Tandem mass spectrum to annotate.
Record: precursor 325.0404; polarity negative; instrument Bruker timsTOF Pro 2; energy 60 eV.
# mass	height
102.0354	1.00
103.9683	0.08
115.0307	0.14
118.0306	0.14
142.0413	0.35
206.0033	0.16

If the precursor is [M-H]-, then M = 325.0404 + 1.0073 = 326.0477 Da.
Q: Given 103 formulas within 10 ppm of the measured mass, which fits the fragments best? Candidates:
C10H13F2N2O6P -0.8 ppm, 100%
C15H10N4O3S +1.0 ppm, 100%
C14H12ClFN2O4 +2.2 ppm, 100%
Coverage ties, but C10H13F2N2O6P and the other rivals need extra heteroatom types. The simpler C15H10N4O3S is right (+1.0 ppm; RDBE 13).
Product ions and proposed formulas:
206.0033 C8H4N3O2S-, loss of C7H5NO
142.0413 C8H4N3-, loss of C7H5NO3S
115.0307 C7H3N2-, loss of C8H6N2O3S
102.0354 C7H4N-, loss of C8H5N3O3S
Rough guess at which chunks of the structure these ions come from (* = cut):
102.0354 *c1cccc(C#N)c1
Compound: 3-cyano-N-(5-phenyl-1,3,4-oxadiazol-2-yl)benzene-1-sulfonamide. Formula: C15H10N4O3S. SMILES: c1c(C#N)cccc1S(=O)(=O)Nc1nnc(-c2ccccc2)o1.
